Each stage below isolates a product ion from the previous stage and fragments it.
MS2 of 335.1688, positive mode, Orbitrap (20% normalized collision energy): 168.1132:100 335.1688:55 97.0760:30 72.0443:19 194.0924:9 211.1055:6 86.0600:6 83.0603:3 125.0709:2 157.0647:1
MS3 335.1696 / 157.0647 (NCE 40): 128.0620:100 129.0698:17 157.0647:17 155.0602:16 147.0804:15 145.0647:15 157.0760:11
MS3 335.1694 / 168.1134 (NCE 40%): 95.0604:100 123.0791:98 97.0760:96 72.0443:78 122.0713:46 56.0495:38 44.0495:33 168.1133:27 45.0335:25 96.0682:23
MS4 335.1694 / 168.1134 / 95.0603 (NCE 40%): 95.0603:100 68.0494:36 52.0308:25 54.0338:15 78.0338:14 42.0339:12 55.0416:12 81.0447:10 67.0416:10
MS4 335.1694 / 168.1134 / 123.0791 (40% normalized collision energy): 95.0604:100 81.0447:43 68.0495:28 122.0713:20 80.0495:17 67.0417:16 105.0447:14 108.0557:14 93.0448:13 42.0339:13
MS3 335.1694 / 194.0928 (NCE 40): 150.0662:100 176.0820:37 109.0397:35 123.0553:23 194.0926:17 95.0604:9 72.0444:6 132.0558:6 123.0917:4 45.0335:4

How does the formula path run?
C14H22F3N4O2+, minus C6H8F3NO gives C8H14N3O+, minus C3H7NO gives C5H7N2+
C14H22F3N4O2+, minus C6H8F3NO gives C8H14N3O+, minus C2H5O gives C6H9N3+
C14H22F3N4O2+, minus C5H10F3N gives C9H12N3O2+
{"adduct": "[M+H]+", "formula": "C14H21F3N4O2", "name": "2-(1-methyl-1H-pyrazol-5-yl)-N-[(2S)-1,1,1-trifluoro-3-methylbutan-2-yl]morpholine-4-carboxamide", "smiles": "CC(C)C(NC(=O)N1CCOC(c2ccnn2C)C1)C(F)(F)F"}
